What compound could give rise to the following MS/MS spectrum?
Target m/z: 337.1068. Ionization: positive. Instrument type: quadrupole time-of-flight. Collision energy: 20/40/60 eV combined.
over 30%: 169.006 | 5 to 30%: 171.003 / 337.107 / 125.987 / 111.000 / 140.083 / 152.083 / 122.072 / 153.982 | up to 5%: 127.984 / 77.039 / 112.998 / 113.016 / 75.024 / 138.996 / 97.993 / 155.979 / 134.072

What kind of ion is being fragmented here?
[M+H]+
What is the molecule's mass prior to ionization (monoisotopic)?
336.0989
Precursor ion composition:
C15H18ClN4O3+
Major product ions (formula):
169.006 C8H6ClO2+, 140.083 C6H10N3O+, 111.000 C6H4Cl+
Which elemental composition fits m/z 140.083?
C6H10N3O+
Neutral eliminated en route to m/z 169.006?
C7H12N4O
Peaks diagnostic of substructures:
77.039 = phenyl
Top-ranked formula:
C15H17ClN4O3
Rings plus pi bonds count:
9
Moieties:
amide; methoxy; benzene ring; aryl chloride
Structure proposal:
COc1cc(Cl)ccc1C(=O)NCC1CCOC1c1ncn[nH]1
